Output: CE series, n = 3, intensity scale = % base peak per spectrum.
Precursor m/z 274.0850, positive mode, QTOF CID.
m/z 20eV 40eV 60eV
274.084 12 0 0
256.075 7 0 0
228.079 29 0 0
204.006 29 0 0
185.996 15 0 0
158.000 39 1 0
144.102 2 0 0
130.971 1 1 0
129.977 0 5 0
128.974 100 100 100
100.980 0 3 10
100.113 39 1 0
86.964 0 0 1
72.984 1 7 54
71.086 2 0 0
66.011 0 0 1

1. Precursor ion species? [M+H]+
2. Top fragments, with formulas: 228.079 C11H15ClNO2+, 204.006 C7H7ClNO4+, 185.996 C7H5ClNO3+, 158.000 C6H5ClNO2+, 128.974 C5H2ClO2+, 100.113 C6H14N+, 72.984 C3H2Cl+
3. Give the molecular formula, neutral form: C12H16ClNO4
4. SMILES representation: CC(C)(C)CN(CC(=O)O)C(=O)c1ccc(Cl)o1
